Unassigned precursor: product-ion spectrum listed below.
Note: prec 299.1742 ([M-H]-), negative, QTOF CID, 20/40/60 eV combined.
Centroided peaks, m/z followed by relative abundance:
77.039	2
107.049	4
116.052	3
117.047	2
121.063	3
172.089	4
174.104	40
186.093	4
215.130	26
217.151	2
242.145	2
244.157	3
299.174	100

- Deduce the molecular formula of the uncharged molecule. C14H20N8
- Resolved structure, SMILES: Cn1nnnc1N1CC(c2nc(C3CC3)n[nH]2)C(C2CC2)C1
